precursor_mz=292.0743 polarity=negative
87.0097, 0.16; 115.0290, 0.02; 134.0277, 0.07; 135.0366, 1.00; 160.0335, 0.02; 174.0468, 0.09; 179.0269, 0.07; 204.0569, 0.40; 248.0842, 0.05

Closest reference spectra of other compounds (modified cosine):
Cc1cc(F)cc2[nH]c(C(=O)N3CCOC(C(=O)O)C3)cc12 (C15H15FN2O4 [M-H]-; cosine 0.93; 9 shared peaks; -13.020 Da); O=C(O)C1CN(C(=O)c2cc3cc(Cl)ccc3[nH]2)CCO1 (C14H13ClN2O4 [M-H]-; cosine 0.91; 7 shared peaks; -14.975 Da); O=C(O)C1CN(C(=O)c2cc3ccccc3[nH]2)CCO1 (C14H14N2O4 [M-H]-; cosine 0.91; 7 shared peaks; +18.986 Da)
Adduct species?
[M-H]-
Which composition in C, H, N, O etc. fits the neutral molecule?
C13H12FN3O4
What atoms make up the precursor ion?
C13H11FN3O4-
Which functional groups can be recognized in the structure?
carboxylic acid, amide, benzene ring, morpholine, imidazole, aryl fluoride
Structural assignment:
O=C(O)C1CN(C(=O)c2cc(F)cc3[nH]cnc23)CCO1
Name:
4-(6-fluoro-1H-1,3-benzodiazole-4-carbonyl)morpholine-2-carboxylic acid
Which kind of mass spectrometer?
Bruker timsTOF Pro 2
Energy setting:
40 eV
Collision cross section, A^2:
159.6
